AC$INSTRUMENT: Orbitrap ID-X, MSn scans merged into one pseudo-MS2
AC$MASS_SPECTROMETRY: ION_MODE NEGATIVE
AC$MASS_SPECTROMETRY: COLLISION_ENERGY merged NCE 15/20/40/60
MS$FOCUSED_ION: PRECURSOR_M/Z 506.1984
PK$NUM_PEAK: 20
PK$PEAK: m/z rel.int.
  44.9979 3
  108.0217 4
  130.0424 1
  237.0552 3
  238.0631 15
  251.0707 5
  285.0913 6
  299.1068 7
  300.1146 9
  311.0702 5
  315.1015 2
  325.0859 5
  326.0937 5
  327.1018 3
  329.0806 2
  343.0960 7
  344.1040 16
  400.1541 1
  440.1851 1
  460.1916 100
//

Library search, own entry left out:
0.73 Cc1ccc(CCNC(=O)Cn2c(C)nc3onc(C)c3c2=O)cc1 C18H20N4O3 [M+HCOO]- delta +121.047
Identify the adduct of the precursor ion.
[M+HCOO]-
Which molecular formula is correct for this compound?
C28H28FNO4
Determine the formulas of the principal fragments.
460.1916 C28H27FNO4-, 344.1040 C22H16O4-, 343.0960 C22H15O4-, 300.1146 C21H16O2-, 299.1068 C21H15O2-, 285.0913 C20H13O2-, 251.0707 C16H11O3-, 238.0631 C15H10O3-
Is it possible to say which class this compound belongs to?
Phenylpropanoids and polyketides > Flavonoids > Hydroxyflavonoids
Tentative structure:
CC1=C(c2cccc(O)c2)C(c2ccc(OCCN3CC(CF)C3)cc2)Oc2ccc(O)cc21
